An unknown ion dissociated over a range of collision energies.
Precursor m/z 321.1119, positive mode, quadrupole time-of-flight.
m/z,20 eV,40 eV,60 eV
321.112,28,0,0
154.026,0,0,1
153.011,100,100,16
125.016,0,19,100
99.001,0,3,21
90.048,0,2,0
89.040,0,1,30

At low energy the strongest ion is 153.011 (C8H6ClO+), but at high energy 125.016 (C7H6Cl+) outgrows it.
Adduct: [M+H]+. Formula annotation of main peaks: 153.011 C8H6ClO+; 125.016 C7H6Cl+; 89.040 C7H5+. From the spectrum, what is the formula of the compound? C15H17ClN4O2. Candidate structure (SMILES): Cc1ccc(C(=O)N2CCC(n3cn[nH]c3=O)CC2)c(Cl)c1.
